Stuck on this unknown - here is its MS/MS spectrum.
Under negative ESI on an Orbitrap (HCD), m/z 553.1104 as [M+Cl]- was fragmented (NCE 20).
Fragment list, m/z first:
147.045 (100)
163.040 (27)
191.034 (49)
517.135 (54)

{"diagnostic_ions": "163.040 = coumarate", "formula": "C25H26O12", "rdbe": "13", "smiles": "O=C(C=Cc1ccc(O)cc1)OCC1=CC2OC(=O)C3=COC(OC4OC(CO)C(O)C(O)C4O)C1C32", "name": "10-O-Coumaroyl-10-O-deacetylasperuloside", "reported_from": "Daphniphyllum himalense, Daphniphyllum himalaense, Daphniphyllum angustifolium"}
